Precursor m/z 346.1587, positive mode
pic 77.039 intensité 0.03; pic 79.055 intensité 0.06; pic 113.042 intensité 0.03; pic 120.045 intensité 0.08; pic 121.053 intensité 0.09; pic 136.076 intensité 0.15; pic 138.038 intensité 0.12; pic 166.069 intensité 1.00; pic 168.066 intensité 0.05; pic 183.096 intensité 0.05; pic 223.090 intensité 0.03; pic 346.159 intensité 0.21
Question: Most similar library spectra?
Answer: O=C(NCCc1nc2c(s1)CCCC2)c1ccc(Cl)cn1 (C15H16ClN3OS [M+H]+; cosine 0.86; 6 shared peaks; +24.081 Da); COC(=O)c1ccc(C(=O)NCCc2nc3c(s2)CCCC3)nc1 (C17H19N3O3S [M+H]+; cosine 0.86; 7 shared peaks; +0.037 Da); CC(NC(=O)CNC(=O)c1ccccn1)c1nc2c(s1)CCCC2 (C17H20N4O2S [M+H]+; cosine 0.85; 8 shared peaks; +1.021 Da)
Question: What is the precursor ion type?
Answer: [M+H]+
Question: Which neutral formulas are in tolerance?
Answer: C18H23N3O2S (+0.9 ppm), C15H27ClF3NS (+2.7 ppm), C12H25F2N3O4S (-5.7 ppm); 57 CHNOPSFCl formulas within 10 ppm
Question: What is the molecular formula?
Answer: C18H23N3O2S
Question: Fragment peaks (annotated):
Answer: 183.096 C9H15N2S+, 166.069 C9H12NS+, 138.038 C7H8NS+, 136.076 C8H10NO+, 121.053 C7H7NO+, 120.045 C7H6NO+, 79.055 C6H7+, 77.039 C6H5+
Question: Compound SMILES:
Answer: COc1ccccc1NCC(=O)NC(C)c1nc2c(s1)CCCC2
Question: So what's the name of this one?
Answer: 2-[(2-methoxyphenyl)amino]-N-[1-(4,5,6,7-tetrahydro-1,3-benzothiazol-2-yl)ethyl]acetamide
Question: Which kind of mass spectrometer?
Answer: Bruker timsTOF Pro 2
Question: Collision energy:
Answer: stepped 20/40/60 eV
Question: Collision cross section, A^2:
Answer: 184.1
